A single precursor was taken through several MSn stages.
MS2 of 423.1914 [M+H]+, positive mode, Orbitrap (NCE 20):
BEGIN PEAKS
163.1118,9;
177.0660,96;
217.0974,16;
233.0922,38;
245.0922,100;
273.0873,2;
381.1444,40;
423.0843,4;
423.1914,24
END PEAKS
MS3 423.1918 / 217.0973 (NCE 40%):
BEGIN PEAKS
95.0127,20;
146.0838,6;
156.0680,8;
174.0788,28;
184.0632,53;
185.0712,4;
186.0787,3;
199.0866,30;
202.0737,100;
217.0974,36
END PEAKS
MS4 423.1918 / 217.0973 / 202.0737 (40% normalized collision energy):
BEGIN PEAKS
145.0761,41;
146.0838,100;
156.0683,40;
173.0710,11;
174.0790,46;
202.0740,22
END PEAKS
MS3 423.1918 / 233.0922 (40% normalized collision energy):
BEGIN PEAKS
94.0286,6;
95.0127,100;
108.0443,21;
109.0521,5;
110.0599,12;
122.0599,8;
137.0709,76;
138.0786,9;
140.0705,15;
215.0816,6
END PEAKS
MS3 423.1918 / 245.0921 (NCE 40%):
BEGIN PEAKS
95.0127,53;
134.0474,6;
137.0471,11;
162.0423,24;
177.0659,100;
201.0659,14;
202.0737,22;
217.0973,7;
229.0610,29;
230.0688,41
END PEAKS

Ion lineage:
C24H27N2O5+, minus C12H14O3 gives C12H13N2O2+, minus CH3 gives C11H10N2O2+
C24H27N2O5+, minus C12H14O2 gives C12H13N2O3+
C24H27N2O5+, minus C11H14O2 gives C13H13N2O3+
FORMULA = C24H26N2O5
SMILES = COc1ccc(NC(=O)c2ccco2)cc1NC(=O)COc1cc(C)ccc1C(C)C
